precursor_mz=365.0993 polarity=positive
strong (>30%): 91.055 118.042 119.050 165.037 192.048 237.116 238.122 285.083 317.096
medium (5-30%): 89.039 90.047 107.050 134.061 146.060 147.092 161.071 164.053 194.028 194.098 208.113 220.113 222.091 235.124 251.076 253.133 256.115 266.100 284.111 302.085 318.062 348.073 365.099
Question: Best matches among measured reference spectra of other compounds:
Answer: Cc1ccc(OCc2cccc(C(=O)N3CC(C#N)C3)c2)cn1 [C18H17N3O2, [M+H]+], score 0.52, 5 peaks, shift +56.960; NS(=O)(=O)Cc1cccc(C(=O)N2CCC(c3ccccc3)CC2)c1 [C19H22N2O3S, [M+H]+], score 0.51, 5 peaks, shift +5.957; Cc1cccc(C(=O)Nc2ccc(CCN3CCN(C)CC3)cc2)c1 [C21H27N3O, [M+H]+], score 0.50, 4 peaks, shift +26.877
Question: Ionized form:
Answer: [M+H]+
Question: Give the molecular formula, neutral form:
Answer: C17H20N2O3S2
Question: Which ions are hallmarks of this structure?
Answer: 91.055 = benzyl/tropylium
Question: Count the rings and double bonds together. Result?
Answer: 9
Question: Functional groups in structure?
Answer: amide, sulfonamide, thioether, benzene ring
Question: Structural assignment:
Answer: CSCc1ccc(C(=O)Nc2cc(S(N)(=O)=O)cc(C)c2C)cc1
Question: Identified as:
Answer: N-(2,3-dimethyl-5-sulfamoylphenyl)-4-[(methylsulfanyl)methyl]benzamide
Question: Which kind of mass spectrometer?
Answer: Bruker timsTOF Pro 2
Question: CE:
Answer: 20/40/60 eV combined
Question: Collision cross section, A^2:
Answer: 196.3
